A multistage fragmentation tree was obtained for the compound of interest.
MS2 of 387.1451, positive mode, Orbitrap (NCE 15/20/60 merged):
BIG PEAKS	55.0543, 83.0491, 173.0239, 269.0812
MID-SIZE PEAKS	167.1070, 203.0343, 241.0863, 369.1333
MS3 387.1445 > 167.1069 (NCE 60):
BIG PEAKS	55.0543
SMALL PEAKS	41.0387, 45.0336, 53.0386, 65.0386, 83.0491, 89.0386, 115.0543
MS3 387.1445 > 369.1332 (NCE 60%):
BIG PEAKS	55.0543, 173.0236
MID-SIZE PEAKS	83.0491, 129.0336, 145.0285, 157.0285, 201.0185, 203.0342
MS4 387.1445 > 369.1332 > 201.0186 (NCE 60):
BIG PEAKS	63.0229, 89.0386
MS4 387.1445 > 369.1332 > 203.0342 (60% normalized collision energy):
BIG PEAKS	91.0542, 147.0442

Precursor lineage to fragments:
C21H23O7+ -(C11H8O5)-> C10H15O2+
C21H23O7+ -(H2O)-> C21H21O6+ -(C10H16O2)-> C11H5O4+
C21H23O7+ -(H2O)-> C21H21O6+ -(C10H14O2)-> C11H7O4+
Which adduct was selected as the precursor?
[M+H]+
Elemental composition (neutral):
C21H22O7
Is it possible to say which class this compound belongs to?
Furanocoumarins
Structural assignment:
CC=C(C)C(=O)OC(COc1c2occc2cc2ccc(=O)oc12)C(C)(C)O
Putative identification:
Tomasin
